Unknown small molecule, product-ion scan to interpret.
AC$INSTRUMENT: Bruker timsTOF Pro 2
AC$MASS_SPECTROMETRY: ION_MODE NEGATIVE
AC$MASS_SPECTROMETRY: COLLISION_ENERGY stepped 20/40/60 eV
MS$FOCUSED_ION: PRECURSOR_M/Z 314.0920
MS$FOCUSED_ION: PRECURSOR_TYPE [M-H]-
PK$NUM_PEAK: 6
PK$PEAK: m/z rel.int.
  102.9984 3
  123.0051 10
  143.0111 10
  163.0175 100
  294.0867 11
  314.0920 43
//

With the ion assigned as [M-H]-, the free molecule has mass 314.0920 + 1.0073 = 315.0993.
Searched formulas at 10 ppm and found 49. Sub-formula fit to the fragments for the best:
C14H13F4N3O -0.6 ppm, 100%
C9H19FN3O6P -0.9 ppm, 100%
C9H11F2N9O2 -3.5 ppm, 100%
Product-ion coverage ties C14H13F4N3O with C9H11F2N9O2; formula assigned as C14H13F4N3O (-0.6 ppm, RDBE 8).
Diagnostic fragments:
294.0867 C14H11F3N3O-, loss of hydrogen fluoride (FH)
163.0175 C7H3F4-, loss of C7H9N3O
143.0111 C7H2F3-, loss of C7H10FN3O
123.0051 C7HF2-, loss of C7H11F2N3O
Fragments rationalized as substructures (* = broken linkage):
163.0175 *c1ccc(F)cc1C(F)(F)F
Hence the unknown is Cc1nn(C)c(NC(=O)c2ccc(F)cc2C(F)(F)F)c1C, corresponding to C14H13F4N3O.
